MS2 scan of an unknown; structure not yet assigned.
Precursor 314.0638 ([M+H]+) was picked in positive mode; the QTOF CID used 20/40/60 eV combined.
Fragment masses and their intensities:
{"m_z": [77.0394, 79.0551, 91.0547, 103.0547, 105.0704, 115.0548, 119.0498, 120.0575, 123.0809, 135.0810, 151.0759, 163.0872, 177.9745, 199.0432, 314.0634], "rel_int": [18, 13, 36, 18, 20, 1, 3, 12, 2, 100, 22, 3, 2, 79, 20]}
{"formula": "C12H15N3O3S2", "smiles": "Cc1nnc(NS(=O)(=O)c2cc(C)c(OC)cc2C)s1"}
